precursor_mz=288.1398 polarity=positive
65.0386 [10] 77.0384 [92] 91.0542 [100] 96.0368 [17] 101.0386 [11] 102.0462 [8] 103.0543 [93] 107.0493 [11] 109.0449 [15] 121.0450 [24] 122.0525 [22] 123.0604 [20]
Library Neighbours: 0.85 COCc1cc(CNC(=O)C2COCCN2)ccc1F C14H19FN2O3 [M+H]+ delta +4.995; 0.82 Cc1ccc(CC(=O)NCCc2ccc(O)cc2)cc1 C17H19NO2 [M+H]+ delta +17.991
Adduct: [M+H]+
Formula: C17H18FNO2
Smiles: Cc1ccc(OCC(=O)NCCc2ccc(F)cc2)cc1
Instrument: Bruker timsTOF Pro 2
Collision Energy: 60 eV
Ccs: 170.9
